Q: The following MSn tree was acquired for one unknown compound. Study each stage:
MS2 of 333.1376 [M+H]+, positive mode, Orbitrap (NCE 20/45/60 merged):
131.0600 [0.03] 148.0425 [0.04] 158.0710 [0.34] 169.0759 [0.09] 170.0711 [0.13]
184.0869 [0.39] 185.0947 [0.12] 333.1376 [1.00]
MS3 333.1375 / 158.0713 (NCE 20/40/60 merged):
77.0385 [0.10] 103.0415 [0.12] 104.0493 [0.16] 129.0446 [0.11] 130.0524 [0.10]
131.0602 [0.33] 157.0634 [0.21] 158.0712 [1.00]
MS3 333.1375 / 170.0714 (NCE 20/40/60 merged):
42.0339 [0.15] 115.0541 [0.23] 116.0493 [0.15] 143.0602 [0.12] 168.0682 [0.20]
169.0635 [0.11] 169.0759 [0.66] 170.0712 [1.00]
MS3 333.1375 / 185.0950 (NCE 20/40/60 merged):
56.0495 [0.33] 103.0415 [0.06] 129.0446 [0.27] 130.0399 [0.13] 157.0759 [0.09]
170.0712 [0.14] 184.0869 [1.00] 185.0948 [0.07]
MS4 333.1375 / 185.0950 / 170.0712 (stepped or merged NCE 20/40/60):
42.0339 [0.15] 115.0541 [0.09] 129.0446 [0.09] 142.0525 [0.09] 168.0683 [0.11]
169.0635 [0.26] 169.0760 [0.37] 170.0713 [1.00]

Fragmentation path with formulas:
C16H21N4O2S+, minus C7H13NO2S gives C9H8N3+
C16H21N4O2S+, minus C6H13NO2S gives C10H8N3+
C16H21N4O2S+, minus C5H10NO2S gives C11H11N3+, minus CH3 gives C10H8N3+
Give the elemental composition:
C16H20N4O2S
Which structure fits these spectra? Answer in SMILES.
CN(CC1CN(c2ncnc3ccccc23)C1)S(=O)(=O)C1CC1
